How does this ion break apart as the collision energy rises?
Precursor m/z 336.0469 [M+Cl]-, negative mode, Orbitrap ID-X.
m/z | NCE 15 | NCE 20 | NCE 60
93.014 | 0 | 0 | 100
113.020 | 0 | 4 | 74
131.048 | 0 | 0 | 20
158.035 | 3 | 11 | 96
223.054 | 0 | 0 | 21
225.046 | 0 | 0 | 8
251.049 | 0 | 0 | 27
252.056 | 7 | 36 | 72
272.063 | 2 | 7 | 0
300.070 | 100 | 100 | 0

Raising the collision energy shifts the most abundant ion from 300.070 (C14H8F2N5O-) to 93.014 (C6H2F-).
Formula: C14H9F2N5O. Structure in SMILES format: O=C(Nc1ccc(-n2cnnn2)cc1)c1ccc(F)cc1F. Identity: 2,4-difluoro-N-[4-(1H-tetrazol-1-yl)phenyl]benzamide.
